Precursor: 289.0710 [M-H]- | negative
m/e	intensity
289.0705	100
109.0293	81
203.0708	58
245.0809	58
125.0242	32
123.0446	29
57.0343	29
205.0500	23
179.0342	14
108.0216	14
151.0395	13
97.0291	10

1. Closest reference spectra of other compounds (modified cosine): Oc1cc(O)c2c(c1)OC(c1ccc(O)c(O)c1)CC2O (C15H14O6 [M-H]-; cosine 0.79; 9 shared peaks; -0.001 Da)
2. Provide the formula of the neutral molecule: C15H14O6
3. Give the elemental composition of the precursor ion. C15H13O6-
4. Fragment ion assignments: 245.0809 C14H13O4-, 203.0708 C12H11O3-, 109.0293 C6H5O2-
5. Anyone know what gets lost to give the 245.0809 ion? CO2
6. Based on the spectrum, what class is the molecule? Flavans
7. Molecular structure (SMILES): Oc1cc(O)c2c(c1)OC(c1ccc(O)c(O)c1)C(O)C2
8. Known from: Camellia sinensis, Vitis vinifera, Malus pumila and 507 more
9. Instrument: Orbitrap ID-X, MSn scans merged into one pseudo-MS2
10. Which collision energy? NCE 20/30/40/60 merged
